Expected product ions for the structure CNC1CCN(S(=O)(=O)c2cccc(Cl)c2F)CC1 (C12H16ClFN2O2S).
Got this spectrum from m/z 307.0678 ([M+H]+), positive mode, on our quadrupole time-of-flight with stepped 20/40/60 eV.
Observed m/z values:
s 30-100%: 128.991 [C6H3ClF+]; 192.953 [C6H3ClFO2S+]; 276.026 [C11H12ClFNO2S+]; 307.068 [C12H17ClFN2O2S+]
m 5-30%: 108.984 [C6H2Cl+]; 156.997; 221.980 [C7H6ClFNO2S+]
w 0-5%: 82.066 [C5H8N+]
CCS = 163.5
